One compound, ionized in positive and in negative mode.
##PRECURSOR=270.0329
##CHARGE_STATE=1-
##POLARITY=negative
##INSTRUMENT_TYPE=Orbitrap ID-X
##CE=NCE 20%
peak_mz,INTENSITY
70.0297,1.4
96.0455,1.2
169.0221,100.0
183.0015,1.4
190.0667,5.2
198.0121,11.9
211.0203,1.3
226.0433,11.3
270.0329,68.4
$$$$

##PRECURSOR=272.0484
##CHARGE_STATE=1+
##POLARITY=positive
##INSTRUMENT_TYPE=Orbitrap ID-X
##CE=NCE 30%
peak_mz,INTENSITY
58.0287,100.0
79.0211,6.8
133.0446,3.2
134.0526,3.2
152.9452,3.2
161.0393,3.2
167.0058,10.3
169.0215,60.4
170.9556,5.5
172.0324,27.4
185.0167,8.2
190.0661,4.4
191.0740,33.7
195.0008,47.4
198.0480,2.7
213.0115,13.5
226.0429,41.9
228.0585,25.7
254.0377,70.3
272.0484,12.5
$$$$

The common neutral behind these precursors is 271.0402 from 270.0329 as [M-H]-, 271.0411 from 272.0484 as [M+H]+.
{"formula": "C12H11ClFNO3", "fragments": "from the [M+H]+ precursor, 254.0377 C12H10ClFNO2+; 226.0429 C11H10ClFNO+; 195.0008 C10H5ClFO+; 169.0215 C9H7ClF+; 58.0287 C2H4NO+", "name": "2-(4-chloro-3-fluorophenyl)-1-methyl-5-oxopyrrolidine-3-carboxylic acid", "smiles": "CN1C(=O)CC(C(=O)O)C1c1ccc(Cl)c(F)c1"}
